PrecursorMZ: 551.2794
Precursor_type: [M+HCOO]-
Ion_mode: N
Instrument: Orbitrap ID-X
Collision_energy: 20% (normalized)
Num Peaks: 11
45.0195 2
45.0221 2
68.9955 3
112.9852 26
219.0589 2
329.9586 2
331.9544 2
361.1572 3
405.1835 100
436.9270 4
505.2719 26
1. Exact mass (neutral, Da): 506.2814
2. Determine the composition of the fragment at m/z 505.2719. C27H41N2O5S-
3. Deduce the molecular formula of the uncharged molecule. C27H42N2O5S
4. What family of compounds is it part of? Phenylpropanoids and polyketides > Macrolides and analogues > Epothilones and analogues
5. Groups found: lactam; ketone; alcohol; thiazole; epoxide
6. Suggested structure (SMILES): CC(=Cc1csc(C)n1)C1CC2OC2(C)CCCC(C)C(O)C(C)C(=O)C(C)(C)C(O)CC(=O)N1
7. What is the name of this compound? Ixabepilone
